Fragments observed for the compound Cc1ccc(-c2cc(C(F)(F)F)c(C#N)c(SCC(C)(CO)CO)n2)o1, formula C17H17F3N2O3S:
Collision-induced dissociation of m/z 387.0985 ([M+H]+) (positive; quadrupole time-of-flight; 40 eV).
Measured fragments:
Peak m/z: 285.0310 257.0358 237.0298 243.0201 202.9892 297.0314 188.0405 242.0133 351.0790
relative abundance: 100 9 6 5 5 4 3 2 2
